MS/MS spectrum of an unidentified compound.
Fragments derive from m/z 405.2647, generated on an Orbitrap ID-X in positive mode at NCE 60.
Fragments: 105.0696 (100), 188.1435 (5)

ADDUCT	[M+H]+
FORMULA	C25H32N4O
SMILES	N1(C2CCN(Cc3ccccc3C)CC2)CCC(n2c(=O)[nH]c3ccccc32)CC1
NAME	TBPB
